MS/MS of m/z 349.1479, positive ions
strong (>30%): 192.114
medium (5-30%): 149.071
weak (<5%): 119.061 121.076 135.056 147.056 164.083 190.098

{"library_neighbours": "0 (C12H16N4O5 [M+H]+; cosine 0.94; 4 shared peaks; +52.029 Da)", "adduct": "[M+H]+", "formula": "C17H18F2N4O2", "precursor_ion": "C17H19F2N4O2+", "smiles": "CCNC(=O)c1ccc(N(C)CC(=O)Nc2cc(F)cc(F)c2)nc1", "instrument": "Bruker timsTOF Pro 2", "collision_energy": "40 eV", "ccs": "190.3"}
